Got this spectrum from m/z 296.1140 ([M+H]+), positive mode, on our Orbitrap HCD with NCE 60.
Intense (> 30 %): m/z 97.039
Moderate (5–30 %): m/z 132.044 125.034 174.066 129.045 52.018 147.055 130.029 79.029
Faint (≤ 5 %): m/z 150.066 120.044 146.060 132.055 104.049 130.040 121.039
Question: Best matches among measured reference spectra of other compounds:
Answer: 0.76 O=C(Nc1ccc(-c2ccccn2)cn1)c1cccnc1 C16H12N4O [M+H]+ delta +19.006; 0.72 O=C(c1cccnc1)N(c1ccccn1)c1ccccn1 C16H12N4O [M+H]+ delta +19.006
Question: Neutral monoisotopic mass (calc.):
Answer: 295.1069
Question: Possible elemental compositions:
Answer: C15H13N5O2 (-0.7 ppm), C8H18F4N3O2P (-1.9 ppm), C10H14ClN9 (+2.2 ppm), C12H22FNO2S2 (-3.0 ppm), C10H13F4N5O (+3.7 ppm); 16 CHNOPSFCl formulas within 5 ppm
Question: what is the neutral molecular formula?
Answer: C15H13N5O2
Question: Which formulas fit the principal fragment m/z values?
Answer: 174.066 C9H8N3O+, 150.066 C7H8N3O+, 147.055 C8H7N2O+, 130.029 C8H4NO+, 129.045 C8H5N2+, 79.029 C4H3N2+, 52.018 C3H2N+
Question: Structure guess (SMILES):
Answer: CN(Cc1nc(=O)c2ccccc2[nH]1)C(=O)c1cnccn1
Question: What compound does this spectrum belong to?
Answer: N-methyl-N-[(4-oxo-3,4-dihydroquinazolin-2-yl)methyl]pyrazine-2-carboxamide
